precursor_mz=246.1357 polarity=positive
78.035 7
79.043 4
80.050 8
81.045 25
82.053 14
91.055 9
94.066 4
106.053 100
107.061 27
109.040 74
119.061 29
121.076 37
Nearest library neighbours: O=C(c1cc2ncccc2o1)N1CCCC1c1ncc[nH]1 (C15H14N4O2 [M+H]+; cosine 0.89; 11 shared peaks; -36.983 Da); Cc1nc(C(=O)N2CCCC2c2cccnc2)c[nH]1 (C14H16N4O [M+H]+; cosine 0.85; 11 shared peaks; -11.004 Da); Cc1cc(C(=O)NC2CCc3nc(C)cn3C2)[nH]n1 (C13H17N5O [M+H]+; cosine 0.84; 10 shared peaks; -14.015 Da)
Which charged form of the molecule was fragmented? [M+H]+
Monoisotopic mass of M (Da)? 245.1277
What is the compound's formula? C12H15N5O
Deduce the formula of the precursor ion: C12H16N5O+
Peak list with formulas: 121.076 C7H9N2+; 119.061 C7H7N2+; 109.040 C5H5N2O+; 107.061 C6H7N2+; 106.053 C6H6N2+; 82.053 C4H6N2+; 81.045 C4H5N2+; 80.050 C5H6N+
Compound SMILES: Cn1nccc1C(=O)N1CCCC1c1ncc[nH]1
Instrument: Bruker timsTOF Pro 2
Collision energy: 60 eV
